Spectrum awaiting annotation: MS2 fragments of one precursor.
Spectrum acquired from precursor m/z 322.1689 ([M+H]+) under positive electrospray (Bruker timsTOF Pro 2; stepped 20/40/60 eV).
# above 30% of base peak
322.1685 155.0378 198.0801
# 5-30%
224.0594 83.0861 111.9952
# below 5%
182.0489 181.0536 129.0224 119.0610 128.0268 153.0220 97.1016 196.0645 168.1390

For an [M+H]+ ion, the uncharged species has mass 322.1689 - 1.0073 = 321.1616 Da.
27 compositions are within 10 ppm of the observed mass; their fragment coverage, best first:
C15H23N5OS -2.2 ppm, 100%
C17H24ClN3O +2.6 ppm, 100%
C16H24N3O2P +3.1 ppm, 100%
C15H20FN5O2 +4.7 ppm, 100%
C12H21F2N5O3 +1.2 ppm, 98%
Fragment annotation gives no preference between C17H24ClN3O and C15H23N5OS; C17H24ClN3O is the formula (+2.6 ppm, RDBE 7).
Product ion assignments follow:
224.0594 C10H11ClN3O+, loss of C7H14
198.0801 C9H13ClN3+, loss of C8H12O
182.0489 C8H9ClN3+, loss of C9H16O
181.0536 C9H10ClN2+, loss of C8H15NO
155.0378 C7H8ClN2+, loss of C10H17NO
111.9952 C5H3ClN+, loss of C12H22N2O
83.0861 C6H11+, loss of C11H14ClN3O
The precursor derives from 1-[4-(3-chloropyridin-2-yl)piperazin-1-yl]-3-cyclopropyl-3-methylbutan-1-one (C17H24ClN3O), SMILES CC(C)(CC(=O)N1CCN(c2ncccc2Cl)CC1)C1CC1.
